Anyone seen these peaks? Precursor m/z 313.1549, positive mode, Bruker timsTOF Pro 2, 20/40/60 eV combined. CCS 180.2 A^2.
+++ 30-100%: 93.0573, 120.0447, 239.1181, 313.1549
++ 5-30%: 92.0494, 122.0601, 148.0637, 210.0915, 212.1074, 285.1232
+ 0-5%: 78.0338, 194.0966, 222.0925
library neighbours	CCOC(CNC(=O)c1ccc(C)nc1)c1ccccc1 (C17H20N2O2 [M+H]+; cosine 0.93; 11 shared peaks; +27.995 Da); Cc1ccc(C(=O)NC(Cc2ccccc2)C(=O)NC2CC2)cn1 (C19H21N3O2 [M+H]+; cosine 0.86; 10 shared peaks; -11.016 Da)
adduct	[M+H]+
neutral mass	312.1474
formula	C18H20N2O3
fragments	239.1181 C15H15N2O+; 148.0637 C8H8N2O+; 120.0447 C7H6NO+; 93.0573 C6H7N+; 92.0494 C6H6N+
rdbe	10
smiles	CCOC(=O)C(Cc1ccccc1)NC(=O)c1ccc(C)nc1
